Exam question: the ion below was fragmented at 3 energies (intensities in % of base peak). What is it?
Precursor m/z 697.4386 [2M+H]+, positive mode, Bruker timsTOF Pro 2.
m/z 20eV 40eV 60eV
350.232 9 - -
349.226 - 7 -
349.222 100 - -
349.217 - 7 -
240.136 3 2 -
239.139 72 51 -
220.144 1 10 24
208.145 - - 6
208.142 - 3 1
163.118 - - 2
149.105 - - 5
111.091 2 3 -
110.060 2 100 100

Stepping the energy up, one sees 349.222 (C18H29N4O3+) lose its lead to 110.060 (C6H8NO+).
Top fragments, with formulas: 349.222 C18H29N4O3+, 239.139 C12H19N2O3+, 220.144 C12H18N3O+, 110.060 C6H8NO+
What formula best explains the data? C18H28N4O3
Elucidated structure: Cc1nn(C)c(C)c1C1C(CNC(=O)COCC2CC2)CC(=O)N1C
